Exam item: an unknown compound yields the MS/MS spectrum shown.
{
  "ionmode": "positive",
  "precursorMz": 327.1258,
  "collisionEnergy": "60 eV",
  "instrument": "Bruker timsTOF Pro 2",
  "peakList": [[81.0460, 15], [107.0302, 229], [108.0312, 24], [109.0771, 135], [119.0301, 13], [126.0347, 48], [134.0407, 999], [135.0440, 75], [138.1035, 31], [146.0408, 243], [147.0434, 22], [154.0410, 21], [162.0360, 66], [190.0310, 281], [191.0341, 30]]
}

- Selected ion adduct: [M+H]+
- Which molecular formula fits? C17H15FN4O2
- Can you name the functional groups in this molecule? amide; phenol; benzene ring; pyridine; pyrrolidine; imidazole; aryl fluoride
- Inferred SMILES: O=C(c1cc2cc(F)ccc2nc1O)N1CCC(c2ncc[nH]2)C1
